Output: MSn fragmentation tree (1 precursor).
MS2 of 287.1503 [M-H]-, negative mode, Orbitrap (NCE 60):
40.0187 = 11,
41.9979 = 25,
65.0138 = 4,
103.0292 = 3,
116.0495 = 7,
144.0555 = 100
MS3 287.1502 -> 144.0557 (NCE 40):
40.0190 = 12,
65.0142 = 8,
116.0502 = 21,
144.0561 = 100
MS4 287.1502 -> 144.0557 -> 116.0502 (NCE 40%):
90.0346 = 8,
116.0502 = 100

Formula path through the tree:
C15H19N4O2- -(C7H13NO2)-> C8H6N3- -(N2)-> C8H6N-
Question: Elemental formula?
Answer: C15H20N4O2
Question: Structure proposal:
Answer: CCC(C)C(CO)NC(=O)c1cc(-c2ccccn2)n[nH]1
